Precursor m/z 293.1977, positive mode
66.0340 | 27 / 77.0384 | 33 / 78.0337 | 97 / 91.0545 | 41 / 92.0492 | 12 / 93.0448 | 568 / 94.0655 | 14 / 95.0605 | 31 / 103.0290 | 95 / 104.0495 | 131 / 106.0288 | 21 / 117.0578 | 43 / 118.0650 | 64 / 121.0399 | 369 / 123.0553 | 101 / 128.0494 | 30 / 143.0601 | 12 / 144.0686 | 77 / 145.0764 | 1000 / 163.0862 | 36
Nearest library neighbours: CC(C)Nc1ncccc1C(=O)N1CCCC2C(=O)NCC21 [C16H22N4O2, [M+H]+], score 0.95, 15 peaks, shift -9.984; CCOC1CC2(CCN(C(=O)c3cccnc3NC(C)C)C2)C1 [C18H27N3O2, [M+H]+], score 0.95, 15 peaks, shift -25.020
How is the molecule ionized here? [M+H]+
Formula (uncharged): C15H24N4O2
Assigned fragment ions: 145.0764 C9H9N2+; 121.0399 C6H5N2O+; 93.0448 C5H5N2+
Any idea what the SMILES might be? CC(C)CNC(=O)CNC(=O)c1cccnc1NC(C)C
Any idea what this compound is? N-(2-methylpropyl)-2-({2-[(propan-2-yl)amino]pyridin-3-yl}formamido)acetamide
Instrument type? Bruker timsTOF Pro 2
CE: 60 eV
Collision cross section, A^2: 180.0
